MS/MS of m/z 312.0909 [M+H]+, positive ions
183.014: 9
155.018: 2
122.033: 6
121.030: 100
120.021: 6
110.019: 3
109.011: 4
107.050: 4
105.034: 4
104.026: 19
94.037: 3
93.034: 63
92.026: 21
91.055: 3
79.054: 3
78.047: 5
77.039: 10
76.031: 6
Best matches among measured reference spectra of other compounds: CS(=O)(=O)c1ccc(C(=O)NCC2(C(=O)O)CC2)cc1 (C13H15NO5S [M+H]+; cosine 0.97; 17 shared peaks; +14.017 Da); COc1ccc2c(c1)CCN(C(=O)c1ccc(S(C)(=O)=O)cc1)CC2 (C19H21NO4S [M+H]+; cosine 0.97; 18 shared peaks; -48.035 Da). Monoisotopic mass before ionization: 311.0827. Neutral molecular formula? C14H17NO5S. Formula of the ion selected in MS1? C14H18NO5S+. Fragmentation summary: 121.030 C7H5O2+, 104.026 C7H4O+, 93.034 C6H5O+, 92.026 C6H4O+, 77.039 C6H5+. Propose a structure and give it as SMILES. CC1(C(=O)O)CCN(C(=O)c2ccc(S(C)(=O)=O)cc2)C1. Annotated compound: 1-(4-methanesulfonylbenzoyl)-3-methylpyrrolidine-3-carboxylic acid. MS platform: Bruker timsTOF Pro 2. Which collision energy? 60 eV. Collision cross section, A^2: 175.5.
